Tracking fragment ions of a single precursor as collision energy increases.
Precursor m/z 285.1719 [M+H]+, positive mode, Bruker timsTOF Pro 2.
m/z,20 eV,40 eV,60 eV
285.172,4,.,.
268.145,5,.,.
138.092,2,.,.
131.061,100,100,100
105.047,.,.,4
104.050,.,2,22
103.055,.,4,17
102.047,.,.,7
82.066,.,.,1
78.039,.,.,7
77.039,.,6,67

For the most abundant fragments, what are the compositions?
131.061 C8H7N2+; 104.050 C7H6N+; 103.055 C8H7+; 77.039 C6H5+
Q: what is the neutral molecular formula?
C16H20N4O
Elucidated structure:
C12(CCC1)NC(=O)CCC2NCc1ccc2cn[nH]c2c1
